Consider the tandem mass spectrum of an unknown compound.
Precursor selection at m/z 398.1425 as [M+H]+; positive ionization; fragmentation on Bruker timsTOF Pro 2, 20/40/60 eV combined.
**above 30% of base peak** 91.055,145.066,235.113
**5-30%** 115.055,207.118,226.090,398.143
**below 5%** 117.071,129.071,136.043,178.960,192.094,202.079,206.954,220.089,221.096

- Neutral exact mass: 397.1348
- Neutral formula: C22H23NO4S
- Degree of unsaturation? 12
- What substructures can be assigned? amide; benzene ring; furan
- SMILES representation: Cc1ccc2occ(CC(=O)N(Cc3ccccc3)C3CCS(=O)(=O)C3)c2c1
- Molecule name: N-benzyl-N-(1,1-dioxo-1lambda6-thiolan-3-yl)-2-(5-methyl-1-benzofuran-3-yl)acetamide
